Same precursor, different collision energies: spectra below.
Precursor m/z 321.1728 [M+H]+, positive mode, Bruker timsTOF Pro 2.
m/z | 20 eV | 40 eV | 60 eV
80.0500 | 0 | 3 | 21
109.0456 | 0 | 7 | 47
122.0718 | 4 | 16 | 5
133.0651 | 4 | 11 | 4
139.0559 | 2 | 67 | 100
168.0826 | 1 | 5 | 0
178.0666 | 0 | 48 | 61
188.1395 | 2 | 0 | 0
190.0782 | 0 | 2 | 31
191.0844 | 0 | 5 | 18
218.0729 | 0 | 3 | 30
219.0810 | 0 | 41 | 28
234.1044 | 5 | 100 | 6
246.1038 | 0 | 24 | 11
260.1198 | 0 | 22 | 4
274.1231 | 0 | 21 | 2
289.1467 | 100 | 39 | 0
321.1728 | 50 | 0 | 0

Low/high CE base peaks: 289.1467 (C15H18FN4O+) / 139.0559 (C8H8FO+).
{"fragments": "289.1467 C15H18FN4O+; 260.1198 C14H15FN3O+; 246.1038 C13H13FN3O+; 178.0666 C10H9FNO+; 139.0559 C8H8FO+; 133.0651 C9H9O+; 122.0718 C6H8N3+; 109.0456 C7H6F+", "formula": "C16H21FN4O2", "smiles": "N(Cc1cccc(OC)c1F)C1CCc2nc(COC)nn2C1"}
